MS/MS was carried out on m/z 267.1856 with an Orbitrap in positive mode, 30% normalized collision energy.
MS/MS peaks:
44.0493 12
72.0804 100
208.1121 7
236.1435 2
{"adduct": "[M+H]+", "neutral_mass": "266.1783", "candidate_formulas": "C18H22N2 (+0.1 ppm), C8H20F2N8 (+1.6 ppm), C10H26N4O2S (+2.5 ppm); 4 CHNOPSFCl formulas within 5 ppm", "formula": "C18H22N2", "precursor_ion": "C18H23N2+", "fragments": "208.1121 C15H14N+; 72.0804 C4H10N+; 44.0493 C2H6N+", "smiles": "CNCCCN1c2ccccc2CCc2ccccc21", "name": "desipramine"}
